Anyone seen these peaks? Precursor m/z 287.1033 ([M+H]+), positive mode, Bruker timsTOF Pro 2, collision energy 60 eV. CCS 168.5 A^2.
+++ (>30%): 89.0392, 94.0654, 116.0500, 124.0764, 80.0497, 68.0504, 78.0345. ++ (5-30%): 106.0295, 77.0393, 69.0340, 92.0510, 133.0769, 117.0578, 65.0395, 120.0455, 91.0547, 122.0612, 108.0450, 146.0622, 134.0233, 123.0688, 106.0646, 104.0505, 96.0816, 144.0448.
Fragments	124.0764 C7H10NO+, 116.0500 C8H6N+, 106.0295 C6H4NO+, 94.0654 C6H8N+, 89.0392 C7H5+, 80.0497 C5H6N+, 78.0345 C5H4N+, 68.0504 C4H6N+
Formula	C15H14N2O4
Smiles	O1COc2cccc(NC(=O)c3oc(C4CC4)nc3C)c21
Name	N-(1,3-dioxaindan-4-yl)-2-cyclopropyl-4-methyl-1,3-oxazole-5-carboxamide
